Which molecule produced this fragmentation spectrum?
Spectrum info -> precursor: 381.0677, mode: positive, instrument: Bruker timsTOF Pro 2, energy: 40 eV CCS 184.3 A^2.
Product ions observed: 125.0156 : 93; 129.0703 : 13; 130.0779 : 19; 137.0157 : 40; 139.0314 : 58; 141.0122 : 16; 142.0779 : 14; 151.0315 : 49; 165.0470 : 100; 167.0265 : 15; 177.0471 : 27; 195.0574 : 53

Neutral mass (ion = [M+H]+): 381.0677 - 1.0073 = 380.0604 Da.
Formula: C17H17ClN2O4S, +1.8 ppm, RDBE 10 (one of 190 candidates at 10 ppm).
Explained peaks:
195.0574 C11H12ClO+, loss of C6H6N2O3S
165.0470 C10H10Cl+, loss of C7H8N2O4S
151.0315 C9H8Cl+, loss of C8H10N2O4S
139.0314 C8H8Cl+, loss of C9H10N2O4S
125.0156 C7H6Cl+, loss of C10H12N2O4S; chlorobenzyl
Putative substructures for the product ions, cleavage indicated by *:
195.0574 *C1(c2ccc(Cl)cc2)CCOCC1
Pretty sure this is c1cc(Cl)ccc1C1(C(=O)NCc2nc(C(=O)O)cs2)CCOCC1 - formula checks out as C17H17ClN2O4S.
